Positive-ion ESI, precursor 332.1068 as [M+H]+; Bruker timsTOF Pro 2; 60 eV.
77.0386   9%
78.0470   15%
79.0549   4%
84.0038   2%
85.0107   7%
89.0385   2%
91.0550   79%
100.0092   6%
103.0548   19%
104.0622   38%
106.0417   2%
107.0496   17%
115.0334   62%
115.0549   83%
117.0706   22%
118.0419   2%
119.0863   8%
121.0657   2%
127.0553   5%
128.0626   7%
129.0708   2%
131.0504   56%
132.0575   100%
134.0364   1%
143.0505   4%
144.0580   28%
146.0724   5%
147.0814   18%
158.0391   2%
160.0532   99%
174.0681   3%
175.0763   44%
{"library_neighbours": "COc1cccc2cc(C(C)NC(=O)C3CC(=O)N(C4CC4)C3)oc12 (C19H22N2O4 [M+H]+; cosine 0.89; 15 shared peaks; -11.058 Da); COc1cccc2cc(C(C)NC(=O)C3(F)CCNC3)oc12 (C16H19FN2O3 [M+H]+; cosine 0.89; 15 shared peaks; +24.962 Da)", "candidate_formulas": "C24H13NO (-0.6 ppm), C16H17N3O3S (+1.4 ppm), C10H22ClN3O5S (+8.0 ppm), C12H13N9OS (+9.5 ppm); 66 CHNOPSFCl formulas within 10 ppm", "formula": "C16H17N3O3S", "fragments": "175.0763 C11H11O2+, 131.0504 C9H7O+, 115.0549 C9H7+, 115.0334 C4H7N2S+, 91.0550 C7H7+", "smiles": "c1(C(C)NC(=O)c2snnc2CC)cc2cccc(OC)c2o1"}
